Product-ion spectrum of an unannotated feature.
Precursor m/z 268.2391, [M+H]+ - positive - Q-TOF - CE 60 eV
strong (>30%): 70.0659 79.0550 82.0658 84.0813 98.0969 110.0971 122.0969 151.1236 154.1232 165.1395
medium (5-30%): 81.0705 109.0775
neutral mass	267.2311
precursor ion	C15H30N3O+
fragments	165.1395 C10H17N2+; 98.0969 C6H12N+; 84.0813 C5H10N+; 82.0658 C5H8N+; 70.0659 C4H8N+
diagnostic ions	84.0813 = tetrahydropyridinium (piperidine type), 70.0659 = pyrrolinium (proline/pyrrolidine immonium)
formula	C15H29N3O
rdbe	3
groups	amide, primary amine, tertiary amine, piperidine, pyrrolidine
smiles	CC(C)CN1CCC(C(=O)N2CCCCC2CN)C1
